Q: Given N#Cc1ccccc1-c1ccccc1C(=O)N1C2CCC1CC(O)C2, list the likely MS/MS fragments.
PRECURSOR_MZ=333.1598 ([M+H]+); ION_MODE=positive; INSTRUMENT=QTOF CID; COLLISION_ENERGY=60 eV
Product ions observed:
STRONG (>30%)	151.0548,177.0579,178.0658
MEDIUM (5-30%)	206.0605
WEAK (<5%)	77.0381,91.0542,150.0472,176.0497
CCS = 172.2
